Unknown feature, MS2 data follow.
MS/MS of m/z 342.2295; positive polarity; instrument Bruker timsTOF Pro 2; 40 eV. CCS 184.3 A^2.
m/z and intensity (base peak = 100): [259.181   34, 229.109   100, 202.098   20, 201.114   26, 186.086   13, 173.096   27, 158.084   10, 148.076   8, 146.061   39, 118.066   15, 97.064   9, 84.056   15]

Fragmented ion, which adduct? [M+H]+. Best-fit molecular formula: C19H27N5O. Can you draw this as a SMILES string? c1cc(C(=O)N2CC(C)CC(C)C2)cc(NCc2ncnn2C)c1C.
